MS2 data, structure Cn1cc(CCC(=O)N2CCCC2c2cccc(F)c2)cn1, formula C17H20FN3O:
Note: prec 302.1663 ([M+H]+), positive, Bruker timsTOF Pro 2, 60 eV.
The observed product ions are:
over 30%: [109.0450 [C7H6F+] / 95.0608 [C5H7N2+]]
5 to 30%: [149.0763 [C10H10F+] / 134.0528 [C9H7F+] / 133.0451 [C9H6F+] / 128.0623]
up to 5%: [147.0606 [C10H8F+] / 129.0698 [C10H9+]]
Collision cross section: 167.6
